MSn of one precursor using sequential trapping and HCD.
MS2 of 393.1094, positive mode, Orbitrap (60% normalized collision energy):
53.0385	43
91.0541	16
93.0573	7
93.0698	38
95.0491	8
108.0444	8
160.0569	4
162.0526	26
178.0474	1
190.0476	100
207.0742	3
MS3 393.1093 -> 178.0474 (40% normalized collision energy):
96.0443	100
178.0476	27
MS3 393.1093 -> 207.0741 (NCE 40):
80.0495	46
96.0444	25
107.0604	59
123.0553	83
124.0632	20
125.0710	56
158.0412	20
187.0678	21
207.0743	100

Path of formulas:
C16H20F3N2O4S+ -(C9H13NO3S)-> C7H7F3NO+
C16H20F3N2O4S+ -(C8H10O3S)-> C8H10F3N2O+
Question: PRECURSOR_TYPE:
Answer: [M+H]+
Question: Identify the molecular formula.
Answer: C16H19F3N2O4S
Question: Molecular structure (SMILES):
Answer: O=C(NCc1ccc(OCC(F)(F)F)nc1)C1CC12CCS(=O)(=O)CC2
